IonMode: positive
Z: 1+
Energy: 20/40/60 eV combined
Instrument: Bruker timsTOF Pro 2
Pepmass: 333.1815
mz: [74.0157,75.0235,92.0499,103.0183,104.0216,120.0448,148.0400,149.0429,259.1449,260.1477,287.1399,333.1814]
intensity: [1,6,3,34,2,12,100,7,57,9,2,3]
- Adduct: [M+H]+
- Theoretical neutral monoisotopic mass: 332.1736
- Base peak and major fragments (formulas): 259.1449 C15H19N2O2+; 148.0400 C8H6NO2+; 120.0448 C7H6NO+; 103.0183 C7H3O+; 75.0235 C6H3+
- Interpret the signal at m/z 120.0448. C7H6NO+
- Formula: C18H24N2O4
- Rings/DBs: 8
- Compound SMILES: CCCC1(C(=O)OCC)CCCN1C(=O)c1ccc(C(N)=O)cc1
